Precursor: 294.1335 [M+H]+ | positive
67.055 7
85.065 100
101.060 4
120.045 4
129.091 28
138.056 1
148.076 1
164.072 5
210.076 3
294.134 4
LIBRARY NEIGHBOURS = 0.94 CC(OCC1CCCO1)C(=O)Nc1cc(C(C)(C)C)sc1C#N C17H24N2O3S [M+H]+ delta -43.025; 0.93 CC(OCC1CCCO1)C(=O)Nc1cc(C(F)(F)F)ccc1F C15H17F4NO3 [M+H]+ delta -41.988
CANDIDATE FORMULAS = C15H19NO5 (-0.3 ppm), C10H20ClN5O3 (+2.6 ppm), C8H17ClFN9 (-5.9 ppm); 23 CHNOPSFCl formulas within 10 ppm
FORMULA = C15H19NO5
NAME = 4-{2-[(oxolan-2-yl)methoxy]propanamido}benzoic acid
SMILES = O(CC1CCCO1)C(C)C(=O)Nc1ccc(C(=O)O)cc1
INSTRUMENT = Bruker timsTOF Pro 2
COLLISION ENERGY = 20 eV
CCS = 171.6
